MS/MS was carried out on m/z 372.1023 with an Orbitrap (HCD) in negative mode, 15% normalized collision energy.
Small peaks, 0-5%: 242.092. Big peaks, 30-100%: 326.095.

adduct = [M+HCOO]-
formula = C17H17N3O2S
fragments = 326.095 C17H16N3O2S-
groups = amide; benzene ring; indole; thiophene
smiles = O=C(NCCCNC(=O)c1cccs1)c1cc2ccccc2[nH]1
